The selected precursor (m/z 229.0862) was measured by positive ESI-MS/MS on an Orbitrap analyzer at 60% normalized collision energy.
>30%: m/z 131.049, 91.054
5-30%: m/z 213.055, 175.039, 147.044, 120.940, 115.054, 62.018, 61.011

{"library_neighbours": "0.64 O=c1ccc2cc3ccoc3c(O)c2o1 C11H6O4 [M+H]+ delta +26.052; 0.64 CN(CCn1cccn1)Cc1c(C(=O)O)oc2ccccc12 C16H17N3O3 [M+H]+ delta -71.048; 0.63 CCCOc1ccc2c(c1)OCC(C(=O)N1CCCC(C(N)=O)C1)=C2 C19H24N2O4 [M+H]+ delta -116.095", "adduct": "[M+H-H2O]+", "formula": "C14H14O4", "fragments": "213.055 C13H9O3+, 131.049 C9H7O+, 91.054 C7H7+", "diagnostic_ions": "91.054 = benzyl/tropylium", "class": "Phenylpropanoids and polyketides > Coumarins and derivatives > Pyranocoumarins", "smiles": "CC1(C)Oc2cc3oc(=O)ccc3cc2CC1O", "name": "Decursinol", "main_family": "Apiaceae"}
